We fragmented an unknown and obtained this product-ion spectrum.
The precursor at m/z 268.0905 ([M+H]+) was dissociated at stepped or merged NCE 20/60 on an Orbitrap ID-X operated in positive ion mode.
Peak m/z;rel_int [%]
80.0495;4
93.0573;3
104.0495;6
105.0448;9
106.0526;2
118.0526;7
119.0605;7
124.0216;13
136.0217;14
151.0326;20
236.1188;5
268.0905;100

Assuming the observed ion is [M+H]+, M is 268.0905 - 1.0073 = 267.0832 Da.
Within 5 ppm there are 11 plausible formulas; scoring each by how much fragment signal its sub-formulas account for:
C15H13N3S +0.8 ppm, 100%
C14H15ClFNO +2.3 ppm, 14%
C12H14FN3OS -3.5 ppm, 95%
C12H11F2N3O2 +4.8 ppm, 43%
Result: C15H13N3S explains the most MS/MS signal at +0.8 ppm, RDBE 11.
Major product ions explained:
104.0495 C7H6N+, loss of C8H8N2S
80.0495 C5H6N+, loss of C10H8N2S
Which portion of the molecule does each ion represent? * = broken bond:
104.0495 *Nc1cccc(C)c1
80.0495 *c1ccncc1
Classification: Benzenoids > Benzene and substituted derivatives > Aniline and substituted anilines
Annotation: Cc1cccc(Nc2nc(-c3ccncc3)cs2)c1, C15H13N3S
